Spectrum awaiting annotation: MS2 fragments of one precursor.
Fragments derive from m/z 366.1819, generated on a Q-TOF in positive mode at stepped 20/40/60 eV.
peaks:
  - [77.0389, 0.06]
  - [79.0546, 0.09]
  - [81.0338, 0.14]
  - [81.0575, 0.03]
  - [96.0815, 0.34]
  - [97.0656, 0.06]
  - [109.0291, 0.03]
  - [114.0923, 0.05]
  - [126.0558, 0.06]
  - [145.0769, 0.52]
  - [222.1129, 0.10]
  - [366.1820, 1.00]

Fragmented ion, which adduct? [M+H]+. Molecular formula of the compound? C21H23N3O3. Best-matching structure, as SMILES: O=C(Cc1ccoc1)NC1CC(Cn2ccnc2-c2ccccc2)CC1O.
